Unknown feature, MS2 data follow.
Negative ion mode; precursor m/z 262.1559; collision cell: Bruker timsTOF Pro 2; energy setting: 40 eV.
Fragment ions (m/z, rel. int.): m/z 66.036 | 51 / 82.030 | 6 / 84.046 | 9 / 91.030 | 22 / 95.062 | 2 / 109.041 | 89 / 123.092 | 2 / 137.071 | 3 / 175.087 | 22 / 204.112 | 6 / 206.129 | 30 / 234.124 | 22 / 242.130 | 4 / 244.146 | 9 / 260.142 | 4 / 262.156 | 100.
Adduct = [M-H]-
Neutral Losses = C2H4 (ethylene) to 234.124
Formula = C14H21N3O2
Smiles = c1ccc(C(=O)NC2CCCC2N2CCC(O)C2)[nH]1
